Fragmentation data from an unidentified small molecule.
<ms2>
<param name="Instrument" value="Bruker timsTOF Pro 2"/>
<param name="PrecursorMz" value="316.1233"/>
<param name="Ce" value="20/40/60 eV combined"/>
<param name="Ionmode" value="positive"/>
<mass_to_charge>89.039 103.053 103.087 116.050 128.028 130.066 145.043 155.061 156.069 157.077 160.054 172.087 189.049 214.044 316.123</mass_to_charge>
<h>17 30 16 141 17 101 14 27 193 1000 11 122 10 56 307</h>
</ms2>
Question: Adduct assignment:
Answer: [M+H]+
Question: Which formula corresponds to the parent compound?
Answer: C15H17N5OS
Question: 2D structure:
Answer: COCCc1nsc(NCc2ccccc2-c2ncc[nH]2)n1
